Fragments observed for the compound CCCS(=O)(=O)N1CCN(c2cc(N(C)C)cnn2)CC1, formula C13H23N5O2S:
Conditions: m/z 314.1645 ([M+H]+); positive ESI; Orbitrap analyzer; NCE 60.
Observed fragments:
# abundant (>30%)
151.0975 [C7H11N4+]	139.0975 [C6H11N4+]
# less abundant (5-30%)
177.1133 [C9H13N4+]	165.1133 [C8H13N4+]	163.0976 [C8H11N4+]	138.0897 [C6H10N4+]	122.0709 [C6H8N3+]	67.0413 [C4H5N+]
